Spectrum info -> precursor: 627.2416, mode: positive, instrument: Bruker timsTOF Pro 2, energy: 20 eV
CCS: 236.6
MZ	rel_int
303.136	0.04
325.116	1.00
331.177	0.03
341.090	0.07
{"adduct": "[2M+Na]+", "formula": "C16H18N2O4", "fragments": "325.116 C16H18N2NaO4+"}
